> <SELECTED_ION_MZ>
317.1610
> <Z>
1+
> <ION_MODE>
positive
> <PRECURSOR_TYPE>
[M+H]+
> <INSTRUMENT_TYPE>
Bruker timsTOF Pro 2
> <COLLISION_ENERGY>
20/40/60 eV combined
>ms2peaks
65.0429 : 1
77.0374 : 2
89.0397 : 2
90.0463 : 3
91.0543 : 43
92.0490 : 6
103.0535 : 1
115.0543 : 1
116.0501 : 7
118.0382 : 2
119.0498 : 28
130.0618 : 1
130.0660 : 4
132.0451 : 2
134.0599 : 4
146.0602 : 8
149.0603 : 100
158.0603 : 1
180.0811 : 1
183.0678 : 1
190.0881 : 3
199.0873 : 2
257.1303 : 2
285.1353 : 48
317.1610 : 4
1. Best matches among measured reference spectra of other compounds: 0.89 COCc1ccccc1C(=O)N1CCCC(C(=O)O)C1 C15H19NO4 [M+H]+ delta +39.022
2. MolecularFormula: C16H20N4O3
3. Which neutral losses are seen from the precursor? CH4O (methanol) to 285.1353
4. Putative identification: 4-[(3S,4S)-4-methoxy-1-[2-(methoxymethyl)benzoyl]pyrrolidin-3-yl]-1H-1,2,3-triazole
5. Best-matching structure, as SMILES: O(C)Cc1ccccc1C(=O)N1CC(OC)C(c2c[nH]nn2)C1
